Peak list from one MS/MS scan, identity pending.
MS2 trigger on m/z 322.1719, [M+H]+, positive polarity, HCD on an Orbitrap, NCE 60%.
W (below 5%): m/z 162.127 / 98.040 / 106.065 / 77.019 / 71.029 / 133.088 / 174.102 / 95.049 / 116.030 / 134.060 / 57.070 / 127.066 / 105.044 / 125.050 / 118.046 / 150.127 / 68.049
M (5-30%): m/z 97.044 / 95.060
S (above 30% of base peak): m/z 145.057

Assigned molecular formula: C17H21F2N3O. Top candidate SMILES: CCC(C)c1ccc(NC(=O)Cn2nc(C(F)F)cc2C)cc1.
